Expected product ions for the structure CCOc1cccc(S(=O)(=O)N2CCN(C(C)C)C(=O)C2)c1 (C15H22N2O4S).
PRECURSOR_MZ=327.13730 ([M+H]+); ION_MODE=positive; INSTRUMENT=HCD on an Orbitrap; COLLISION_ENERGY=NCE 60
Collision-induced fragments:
42.03395 : 0.06 [C2H4N+], 44.04959 : 0.23 [C2H6N+], 65.03869 : 0.19 [C5H5+], 71.06048 : 0.13 [C3H7N2+], 86.09656 : 0.12 [C5H12N+], 91.05442 : 0.26 [C7H7+], 95.04937 : 0.27 [C6H7O+], 99.05551 : 0.18 [C4H7N2O+],
99.09193 : 0.07 [C5H11N2+], 103.05448 : 0.05 [C8H7+], 105.04499 : 0.05 [C6H5N2+], 111.04446 : 0.05, 139.07588 : 1.00, 149.07149 : 0.13, 169.03262 : 0.06 [C8H9O2S+], 185.02766 : 0.04 [C8H9O3S+]
